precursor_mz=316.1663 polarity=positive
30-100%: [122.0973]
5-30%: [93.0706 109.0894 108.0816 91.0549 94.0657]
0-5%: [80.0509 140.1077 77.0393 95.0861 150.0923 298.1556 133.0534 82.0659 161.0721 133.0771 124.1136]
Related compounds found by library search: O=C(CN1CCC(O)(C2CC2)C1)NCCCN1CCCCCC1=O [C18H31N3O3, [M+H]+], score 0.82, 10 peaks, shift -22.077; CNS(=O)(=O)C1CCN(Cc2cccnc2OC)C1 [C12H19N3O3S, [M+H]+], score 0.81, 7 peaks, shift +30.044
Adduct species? [M+H]+
What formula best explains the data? C17H21N3O3
Substructures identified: amide; lactam; alcohol; tertiary amine; benzene ring; pyrrolidine
Candidate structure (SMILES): C1(=O)CN(C(=O)CN2CCC(O)(C3CC3)C2)c2ccccc2N1
Which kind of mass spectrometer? Bruker timsTOF Pro 2
CE: 40 eV
CCS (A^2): 179.3
